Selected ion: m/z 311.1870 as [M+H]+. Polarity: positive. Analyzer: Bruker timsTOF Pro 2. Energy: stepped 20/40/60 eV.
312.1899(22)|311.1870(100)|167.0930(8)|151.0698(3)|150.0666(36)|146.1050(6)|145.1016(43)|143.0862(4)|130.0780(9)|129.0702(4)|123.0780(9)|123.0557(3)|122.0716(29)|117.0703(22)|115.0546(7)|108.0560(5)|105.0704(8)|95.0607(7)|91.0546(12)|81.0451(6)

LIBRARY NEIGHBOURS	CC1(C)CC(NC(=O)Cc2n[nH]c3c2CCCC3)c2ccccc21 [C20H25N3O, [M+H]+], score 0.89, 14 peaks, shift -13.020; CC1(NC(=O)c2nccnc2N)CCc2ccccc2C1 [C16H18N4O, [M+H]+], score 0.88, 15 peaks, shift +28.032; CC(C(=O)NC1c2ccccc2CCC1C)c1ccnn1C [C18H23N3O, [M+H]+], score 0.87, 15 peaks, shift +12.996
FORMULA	C18H22N4O
SMILES	CN(CC(=O)NC1CCCCc2ccccc21)c1cnccn1
